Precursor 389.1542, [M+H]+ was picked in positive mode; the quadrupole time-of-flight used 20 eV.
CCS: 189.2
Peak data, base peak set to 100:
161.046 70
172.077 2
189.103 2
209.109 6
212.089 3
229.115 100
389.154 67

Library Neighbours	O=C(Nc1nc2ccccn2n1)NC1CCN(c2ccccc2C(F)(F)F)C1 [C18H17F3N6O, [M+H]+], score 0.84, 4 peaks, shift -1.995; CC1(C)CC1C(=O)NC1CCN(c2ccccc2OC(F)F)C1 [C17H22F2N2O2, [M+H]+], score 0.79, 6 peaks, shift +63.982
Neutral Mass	388.1459
Formula	C18H18F2N6O2
Rdbe	12
Smiles	O=C(Nc1nc2ccccn2n1)NC1CCN(c2ccccc2OC(F)F)C1
